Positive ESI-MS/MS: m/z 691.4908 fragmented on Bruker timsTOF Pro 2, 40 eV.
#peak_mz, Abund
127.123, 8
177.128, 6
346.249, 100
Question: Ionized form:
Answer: [2M+H]+
Question: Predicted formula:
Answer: C20H31N3O2
Question: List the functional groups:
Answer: tertiary amine, urea, benzene ring, piperidine
Question: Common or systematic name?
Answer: N-{[4-methyl-2-(2-methylpropoxy)phenyl]methyl}-1,4-diazabicyclo[3.2.2]nonane-4-carboxamide
Question: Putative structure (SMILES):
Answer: Cc1ccc(CNC(=O)N2CCN3CCC2CC3)c(OCC(C)C)c1
